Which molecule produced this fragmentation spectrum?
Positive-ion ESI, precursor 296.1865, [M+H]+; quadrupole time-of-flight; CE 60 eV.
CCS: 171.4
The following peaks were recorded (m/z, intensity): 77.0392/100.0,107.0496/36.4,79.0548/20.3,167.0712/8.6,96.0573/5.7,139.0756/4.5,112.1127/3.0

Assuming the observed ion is [M+H]+, M is 296.1865 - 1.0073 = 295.1792 Da.
Candidates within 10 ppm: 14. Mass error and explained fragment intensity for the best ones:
C17H21N5 -1.6 ppm, 93%
C16H25NO4 +2.9 ppm, 100%
C14H22FN5O -5.5 ppm, 95%
Top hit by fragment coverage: C16H25NO4 [+2.9 ppm, RDBE 5]
Fragment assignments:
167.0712 C9H11O3+, loss of C7H15NO
107.0496 C7H7O+, loss of C9H19NO3
96.0573 C6H8O+, loss of C10H18NO3
79.0548 C6H7+, loss of C10H19NO4
77.0392 C6H5+, loss of C10H21NO4
Bond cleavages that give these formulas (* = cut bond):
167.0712 *C(C)c1cc(C)c(C(=O)OC)o1
107.0496 *c1oc(C(*)C)cc1C
Name: methyl 5-{1-[3-(1-hydroxyethyl)piperidin-1-yl]ethyl}-3-methylfuran-2-carboxylate; Formula: C16H25NO4; SMILES: COC(=O)c1oc(C(C)N2CCCC(C(C)O)C2)cc1C
